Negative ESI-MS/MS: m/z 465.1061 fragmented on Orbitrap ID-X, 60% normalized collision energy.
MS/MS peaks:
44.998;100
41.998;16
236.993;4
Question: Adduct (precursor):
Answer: [M+HCOO]-
Question: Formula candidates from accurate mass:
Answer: C14H22ClFN8S2 (-0.6 ppm), C21H22ClFN2O2S (+1.1 ppm), C12H26FN4O5PS2 (+3.0 ppm); 120 CHNOPSFCl formulas within 5 ppm
Question: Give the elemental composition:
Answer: C21H22ClFN2O2S
Question: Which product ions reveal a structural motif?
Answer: 41.998 = cyanate
Question: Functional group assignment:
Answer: amide, benzene ring, aryl fluoride, aryl chloride
Question: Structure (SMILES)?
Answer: CC(=O)NC1CCC(NC(=O)c2c(F)cccc2Sc2ccc(Cl)cc2)CC1
